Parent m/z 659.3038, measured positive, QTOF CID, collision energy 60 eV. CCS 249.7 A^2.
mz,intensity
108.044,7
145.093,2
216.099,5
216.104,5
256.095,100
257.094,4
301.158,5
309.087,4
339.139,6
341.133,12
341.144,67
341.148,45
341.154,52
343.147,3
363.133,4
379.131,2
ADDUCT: [2M+Na]+
FORMULA: C17H22N2O4
RDBE: 8
SMILES: CN(CCC(=O)O)C(=O)CCCN1C(=O)CCc2ccccc21
